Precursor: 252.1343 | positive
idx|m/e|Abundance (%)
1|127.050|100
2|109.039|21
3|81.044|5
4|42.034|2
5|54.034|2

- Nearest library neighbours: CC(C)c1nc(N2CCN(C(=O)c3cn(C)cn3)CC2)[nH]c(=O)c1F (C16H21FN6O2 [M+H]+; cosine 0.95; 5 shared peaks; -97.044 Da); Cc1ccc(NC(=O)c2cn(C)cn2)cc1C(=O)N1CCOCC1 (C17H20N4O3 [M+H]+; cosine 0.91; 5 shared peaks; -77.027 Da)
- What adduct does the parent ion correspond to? [M+H]+
- MONOISOTOPIC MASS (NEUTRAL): 251.1270
- Give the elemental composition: C12H17N3O3
- Top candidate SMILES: Cn1cnc(C(=O)N2CCCC(C)(C(=O)O)C2)c1
- Instrument: Orbitrap ID-X
- Which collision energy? 60% (normalized)
